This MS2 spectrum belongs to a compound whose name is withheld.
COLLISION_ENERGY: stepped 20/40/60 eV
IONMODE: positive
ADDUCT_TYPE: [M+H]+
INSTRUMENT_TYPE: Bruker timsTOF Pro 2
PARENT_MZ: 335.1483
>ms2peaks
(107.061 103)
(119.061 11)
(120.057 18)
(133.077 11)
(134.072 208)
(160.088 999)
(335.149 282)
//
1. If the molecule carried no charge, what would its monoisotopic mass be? 334.1405
2. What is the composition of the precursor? C17H18F3N4+
3. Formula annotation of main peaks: 160.088 C9H10N3+; 134.072 C7H8N3+
4. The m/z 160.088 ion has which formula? C9H10N3+
5. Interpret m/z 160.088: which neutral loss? C8H8F3N
6. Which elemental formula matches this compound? C17H17F3N4
7. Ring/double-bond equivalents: 10
8. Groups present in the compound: aniline nitrogen; benzene ring; imidazole; pyrimidine; trifluoromethyl
9. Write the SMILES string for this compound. c1(CNc2ccccc2CC(F)(F)F)cn2c(C)cc(C)nc2n1
